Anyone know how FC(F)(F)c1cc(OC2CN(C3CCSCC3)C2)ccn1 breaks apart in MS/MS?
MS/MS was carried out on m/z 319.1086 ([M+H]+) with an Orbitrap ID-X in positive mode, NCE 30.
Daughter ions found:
# + (≤ 5 %)
70.0650	94.0650	122.0963	180.9842
# ++ (5–30 %)
56.0494	58.9949	67.0541	96.0806	99.0262	125.0418	128.0527	219.0740
# +++ (> 30 %)
101.0418	156.0840	319.1085
